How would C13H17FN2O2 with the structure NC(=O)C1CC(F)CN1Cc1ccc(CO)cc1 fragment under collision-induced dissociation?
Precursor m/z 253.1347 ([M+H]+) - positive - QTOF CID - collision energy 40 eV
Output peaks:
TALL [above 30% of base peak] at m/z 121.065 [C8H9O+] 93.070 [C7H9+] 91.054 [C7H7+] 77.039 [C6H5+].
MEDIUM [5-30%] at m/z 103.054 [C8H7+] 79.054 [C6H7+].
Collision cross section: 157.3
